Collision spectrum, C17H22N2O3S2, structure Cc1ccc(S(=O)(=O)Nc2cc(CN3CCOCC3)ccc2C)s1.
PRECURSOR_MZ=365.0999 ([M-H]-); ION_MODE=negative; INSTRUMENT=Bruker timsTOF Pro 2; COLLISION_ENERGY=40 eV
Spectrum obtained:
m/z (Th)|I(rel)
365.101|1.00
279.040|0.39
215.079|0.05
160.974|0.78
97.012|0.87
